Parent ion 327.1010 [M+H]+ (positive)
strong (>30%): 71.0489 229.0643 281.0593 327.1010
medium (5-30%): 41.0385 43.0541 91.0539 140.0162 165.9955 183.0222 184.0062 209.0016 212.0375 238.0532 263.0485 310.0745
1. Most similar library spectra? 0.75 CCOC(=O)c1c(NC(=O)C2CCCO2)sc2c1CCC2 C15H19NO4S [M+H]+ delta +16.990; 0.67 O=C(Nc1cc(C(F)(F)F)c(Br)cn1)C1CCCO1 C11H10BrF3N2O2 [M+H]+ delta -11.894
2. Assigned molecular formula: C14H18N2O5S
3. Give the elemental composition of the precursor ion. C14H19N2O5S+
4. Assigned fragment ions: 310.0745 C14H16NO5S+, 281.0593 C12H13N2O4S+, 263.0485 C12H11N2O3S+, 229.0643 C9H13N2O3S+, 212.0375 C9H10NO3S+, 184.0062 C7H6NO3S+, 165.9955 C7H4NO2S+, 71.0489 C4H7O+
5. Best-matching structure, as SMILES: CCOC(=O)c1sc(NC(=O)C2CCCO2)c(C(N)=O)c1C
6. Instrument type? Orbitrap ID-X
7. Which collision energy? stepped or merged NCE 20/30/60
